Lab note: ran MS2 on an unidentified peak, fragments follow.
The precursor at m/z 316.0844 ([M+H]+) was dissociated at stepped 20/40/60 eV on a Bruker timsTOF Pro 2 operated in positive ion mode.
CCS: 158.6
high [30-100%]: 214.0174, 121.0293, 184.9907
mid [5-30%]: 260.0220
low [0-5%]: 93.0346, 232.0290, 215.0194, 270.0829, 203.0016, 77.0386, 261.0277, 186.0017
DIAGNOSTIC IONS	77.0386 = phenyl
FORMULA	C13H17NO6S
SMILES	CCC(C)N(CC(=O)O)S(=O)(=O)c1cccc2c1OCO2
